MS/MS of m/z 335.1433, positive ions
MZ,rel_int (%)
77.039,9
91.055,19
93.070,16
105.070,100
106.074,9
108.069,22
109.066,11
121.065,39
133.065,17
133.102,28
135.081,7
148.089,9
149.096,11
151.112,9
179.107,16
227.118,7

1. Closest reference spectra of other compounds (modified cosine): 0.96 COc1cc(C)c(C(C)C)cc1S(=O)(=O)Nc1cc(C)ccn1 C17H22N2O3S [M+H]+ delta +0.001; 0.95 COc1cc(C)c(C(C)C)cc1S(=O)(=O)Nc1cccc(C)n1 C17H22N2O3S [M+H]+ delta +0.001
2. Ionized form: [M+H]+
3. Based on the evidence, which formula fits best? C17H22N2O3S
4. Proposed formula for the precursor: C17H23N2O3S+
5. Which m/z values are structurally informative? 91.055 = benzyl/tropylium, 77.039 = phenyl
6. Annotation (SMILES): COc1cc(C)c(C(C)C)cc1S(=O)(=O)Nc1ncccc1C
7. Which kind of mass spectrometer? Bruker timsTOF Pro 2
8. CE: 40 eV
9. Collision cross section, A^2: 180.1
